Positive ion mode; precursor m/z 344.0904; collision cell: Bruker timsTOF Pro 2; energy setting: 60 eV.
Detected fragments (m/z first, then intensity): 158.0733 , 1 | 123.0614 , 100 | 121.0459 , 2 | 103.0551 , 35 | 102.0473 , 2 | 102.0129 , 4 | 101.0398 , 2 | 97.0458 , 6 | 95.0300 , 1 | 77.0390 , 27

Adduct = [M+H]+
Formula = C14H18FN3O2S2
Fragments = 123.0614 C8H8F+, 102.0129 C2H4N3S+, 97.0458 C6H6F+, 77.0390 C6H5+
Groups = sulfonamide, benzene ring, aryl fluoride
Smiles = Cc1ccc(CS(=O)(=O)Nc2nnc(C(C)(C)C)s2)cc1F
Name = N-(5-tert-butyl-1,3,4-thiadiazol-2-yl)-1-(3-fluoro-4-methylphenyl)methanesulfonamide
